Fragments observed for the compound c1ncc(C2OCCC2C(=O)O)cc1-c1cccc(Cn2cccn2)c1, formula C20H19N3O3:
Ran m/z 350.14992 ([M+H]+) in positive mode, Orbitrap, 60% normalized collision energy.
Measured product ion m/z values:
strong (>30%): 182.09619 208.11187 209.11975 210.12752 237.11456 283.12041
medium (5-30%): 81.04437 167.07270 168.08044 169.08830 180.08056 181.08822 196.07541 239.09408 249.12600 264.11243
